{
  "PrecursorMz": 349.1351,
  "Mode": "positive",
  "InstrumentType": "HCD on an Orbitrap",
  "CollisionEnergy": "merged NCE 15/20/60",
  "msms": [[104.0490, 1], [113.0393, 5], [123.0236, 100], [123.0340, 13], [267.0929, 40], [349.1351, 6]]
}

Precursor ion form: [M+H]+
Theoretical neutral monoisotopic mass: 348.1274
What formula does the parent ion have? C21H18FN2O2+
Can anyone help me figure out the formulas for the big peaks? 267.0929 C16H12FN2O+, 123.0236 C7H4FO+
State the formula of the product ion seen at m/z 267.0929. C16H12FN2O+
Which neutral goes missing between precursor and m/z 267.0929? C5H6O
Formula: C21H17FN2O2
What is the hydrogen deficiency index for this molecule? 14
Notes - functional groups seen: amide; benzene ring; furan; aryl fluoride
Structure, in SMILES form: Cc1ccc(C2CC(c3ccccc3)=NN2C(=O)c2ccc(F)cc2)o1
